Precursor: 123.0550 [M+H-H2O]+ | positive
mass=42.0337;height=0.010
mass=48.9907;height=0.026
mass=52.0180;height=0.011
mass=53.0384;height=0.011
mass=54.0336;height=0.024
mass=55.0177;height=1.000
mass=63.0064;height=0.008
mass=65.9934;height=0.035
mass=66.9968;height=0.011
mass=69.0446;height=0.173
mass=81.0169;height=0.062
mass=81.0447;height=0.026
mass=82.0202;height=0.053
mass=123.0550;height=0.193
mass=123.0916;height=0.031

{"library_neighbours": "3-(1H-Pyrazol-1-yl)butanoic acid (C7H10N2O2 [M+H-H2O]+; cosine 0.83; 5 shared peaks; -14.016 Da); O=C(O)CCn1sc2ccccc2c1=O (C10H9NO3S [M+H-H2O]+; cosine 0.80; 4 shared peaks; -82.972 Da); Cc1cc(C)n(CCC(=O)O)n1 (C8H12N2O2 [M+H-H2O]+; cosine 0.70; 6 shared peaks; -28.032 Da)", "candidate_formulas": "C6H8N2O2 (-2.1 ppm)", "formula": "C6H8N2O2", "smiles": "O=C(O)CCn1cccn1", "instrument": "Orbitrap ID-X", "collision_energy": "stepped or merged NCE 20/30/60"}
